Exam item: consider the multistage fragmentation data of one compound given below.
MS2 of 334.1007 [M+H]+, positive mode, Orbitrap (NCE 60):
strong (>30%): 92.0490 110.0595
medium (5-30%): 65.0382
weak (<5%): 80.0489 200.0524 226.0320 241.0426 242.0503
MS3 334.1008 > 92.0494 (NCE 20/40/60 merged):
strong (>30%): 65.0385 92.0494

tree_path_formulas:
C19H16N3OS+ -(C13H10N2OS)-> C6H6N+
FORMULA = C19H15N3OS
SMILES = Cc1ccc(-c2csc3c(=O)n(Cc4ccccn4)cnc23)cc1
NAME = 7-(4-METHYLPHENYL)-3-[(PYRIDIN-2-YL)METHYL]-3H,4H-THIENO[3,2-D]PYRIMIDIN-4-ONE
